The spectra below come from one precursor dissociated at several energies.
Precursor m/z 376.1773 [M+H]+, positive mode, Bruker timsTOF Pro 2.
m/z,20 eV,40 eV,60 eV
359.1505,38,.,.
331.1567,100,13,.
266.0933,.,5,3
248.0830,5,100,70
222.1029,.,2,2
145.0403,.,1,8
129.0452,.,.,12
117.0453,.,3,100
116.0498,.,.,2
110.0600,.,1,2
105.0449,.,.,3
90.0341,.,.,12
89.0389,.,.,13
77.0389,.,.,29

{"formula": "C21H21N5O2", "smiles": "c1(-c2ccccc2)nc(C(=O)N2CCCCC2C(N)=O)nn1-c1ccccc1", "name": "1-(1,5-diphenyl-1H-1,2,4-triazole-3-carbonyl)piperidine-2-carboxamide"}
